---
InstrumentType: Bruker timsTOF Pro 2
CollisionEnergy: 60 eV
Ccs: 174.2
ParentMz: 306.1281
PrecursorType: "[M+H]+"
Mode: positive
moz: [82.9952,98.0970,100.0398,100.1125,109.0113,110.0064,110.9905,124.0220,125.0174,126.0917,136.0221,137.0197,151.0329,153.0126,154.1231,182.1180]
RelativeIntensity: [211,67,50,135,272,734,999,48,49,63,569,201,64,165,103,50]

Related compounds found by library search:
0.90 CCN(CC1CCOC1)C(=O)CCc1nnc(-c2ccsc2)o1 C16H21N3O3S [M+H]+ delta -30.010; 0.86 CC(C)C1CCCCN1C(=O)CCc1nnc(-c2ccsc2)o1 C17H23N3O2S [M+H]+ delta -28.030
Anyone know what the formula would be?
C15H19N3O2S
Identify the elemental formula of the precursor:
C15H20N3O2S+
What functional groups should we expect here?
amide, thiophene
Putative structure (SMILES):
O=C(CCc1nnc(-c2ccsc2)o1)N1CCCCCC1
